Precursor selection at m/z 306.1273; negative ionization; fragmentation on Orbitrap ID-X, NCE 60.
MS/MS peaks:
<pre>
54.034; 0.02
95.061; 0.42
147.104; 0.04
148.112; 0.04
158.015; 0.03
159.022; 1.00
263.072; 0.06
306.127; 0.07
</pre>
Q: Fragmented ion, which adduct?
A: [M-H]-
Q: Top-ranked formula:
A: C15H21N3O2S
Q: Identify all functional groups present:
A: aniline nitrogen, sulfonamide, benzene ring, pyrazole
Q: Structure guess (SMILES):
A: CCCCc1ccc(NS(=O)(=O)c2cn(C)nc2C)cc1
